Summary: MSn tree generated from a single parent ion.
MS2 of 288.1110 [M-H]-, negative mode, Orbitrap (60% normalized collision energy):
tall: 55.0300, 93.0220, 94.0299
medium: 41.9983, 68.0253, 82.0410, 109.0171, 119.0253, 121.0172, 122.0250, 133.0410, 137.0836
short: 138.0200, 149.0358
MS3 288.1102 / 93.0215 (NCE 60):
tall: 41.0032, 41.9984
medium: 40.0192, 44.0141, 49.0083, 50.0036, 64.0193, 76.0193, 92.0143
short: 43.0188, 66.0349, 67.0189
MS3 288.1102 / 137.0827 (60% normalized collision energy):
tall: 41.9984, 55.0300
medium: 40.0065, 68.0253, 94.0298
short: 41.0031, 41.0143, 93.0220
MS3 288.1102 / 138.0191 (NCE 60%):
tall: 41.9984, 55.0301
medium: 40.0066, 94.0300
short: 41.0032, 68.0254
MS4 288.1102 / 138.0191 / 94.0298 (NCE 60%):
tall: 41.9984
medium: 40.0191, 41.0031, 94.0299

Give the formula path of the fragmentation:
C13H14N5O3-, minus C7H5NO3 gives C6H9N4-
Question: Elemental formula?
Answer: C13H15N5O3
Question: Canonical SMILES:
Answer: Cn1ncnc1C1COCCN1C(=O)c1ccc(=O)[nH]c1
